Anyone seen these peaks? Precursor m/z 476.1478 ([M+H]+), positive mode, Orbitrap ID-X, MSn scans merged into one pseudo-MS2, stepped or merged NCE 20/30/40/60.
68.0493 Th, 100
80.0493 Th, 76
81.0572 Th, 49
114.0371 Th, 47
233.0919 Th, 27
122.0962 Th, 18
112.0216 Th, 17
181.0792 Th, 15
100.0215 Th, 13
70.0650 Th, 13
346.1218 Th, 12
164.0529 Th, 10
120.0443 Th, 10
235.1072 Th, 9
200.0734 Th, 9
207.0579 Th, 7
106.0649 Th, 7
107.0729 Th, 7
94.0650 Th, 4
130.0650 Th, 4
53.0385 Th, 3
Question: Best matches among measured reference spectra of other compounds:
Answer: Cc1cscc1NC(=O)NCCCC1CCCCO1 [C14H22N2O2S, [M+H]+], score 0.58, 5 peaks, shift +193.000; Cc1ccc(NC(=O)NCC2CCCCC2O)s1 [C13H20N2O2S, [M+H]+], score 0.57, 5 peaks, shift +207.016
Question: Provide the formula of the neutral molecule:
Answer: C22H25N3O7S
Question: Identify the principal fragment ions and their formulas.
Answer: 233.0919 C12H13N2O3+, 181.0792 C9H13N2S+, 122.0962 C8H12N+, 114.0371 C5H8NS+, 112.0216 C5H6NS+, 81.0572 C5H7N+, 80.0493 C5H6N+, 68.0493 C4H6N+
Question: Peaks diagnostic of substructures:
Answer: 70.0650 = pyrrolinium (proline/pyrrolidine immonium)
Question: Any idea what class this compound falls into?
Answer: Lactams / Beta lactams
Question: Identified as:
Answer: Ertapenem
Question: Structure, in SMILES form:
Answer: CC(O)C1C(=O)N2C(C(=O)O)=C(SC3CNC(C(=O)Nc4cccc(C(=O)O)c4)C3)C(C)C12
